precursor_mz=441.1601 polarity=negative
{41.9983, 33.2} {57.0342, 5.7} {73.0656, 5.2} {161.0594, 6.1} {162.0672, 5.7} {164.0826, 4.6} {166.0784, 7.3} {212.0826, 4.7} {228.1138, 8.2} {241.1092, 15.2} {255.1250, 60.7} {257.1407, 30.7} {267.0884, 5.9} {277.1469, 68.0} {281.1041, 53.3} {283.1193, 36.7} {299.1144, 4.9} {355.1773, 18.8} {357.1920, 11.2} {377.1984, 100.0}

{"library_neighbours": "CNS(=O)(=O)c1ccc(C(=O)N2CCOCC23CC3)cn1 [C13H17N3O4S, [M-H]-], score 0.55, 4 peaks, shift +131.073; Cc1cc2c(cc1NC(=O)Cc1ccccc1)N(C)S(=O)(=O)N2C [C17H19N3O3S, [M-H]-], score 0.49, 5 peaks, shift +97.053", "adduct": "[M-H]-", "formula": "C19H27FN4O5S", "neutral_losses": "O2S (sulfur dioxide) to 377.1984", "diagnostic_ions": "41.9983 = cyanate", "smiles": "CN1c2cc(F)c(NC(=O)C3CCCN(C(=O)OC(C)(C)C)C3)cc2N(C)S1(=O)=O", "instrument": "Orbitrap ID-X, MSn scans merged into one pseudo-MS2", "collision_energy": "stepped or merged NCE 20/30/40/60"}
